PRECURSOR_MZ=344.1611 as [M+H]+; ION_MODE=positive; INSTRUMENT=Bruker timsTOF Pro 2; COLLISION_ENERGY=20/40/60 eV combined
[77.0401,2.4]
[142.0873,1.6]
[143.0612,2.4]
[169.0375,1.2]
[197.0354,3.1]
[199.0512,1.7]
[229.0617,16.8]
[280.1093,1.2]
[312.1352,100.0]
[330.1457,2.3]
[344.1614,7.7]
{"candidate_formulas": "C18H21N3O4 (+1.8 ppm), C12H26ClN3O6 (+8.2 ppm), C23H21NO2 (-9.9 ppm); 50 CHNOPSFCl formulas within 10 ppm", "formula": "C18H21N3O4", "precursor_ion": "C18H22N3O4+", "neutral_losses": "CH4O (methanol) to 312.1352", "groups": "ester, amide, methoxy, benzene ring, piperidine, pyrazole", "smiles": "C1CC(OC)CCN1C(=O)c1cc(C(=O)OC)nn1-c1ccccc1"}
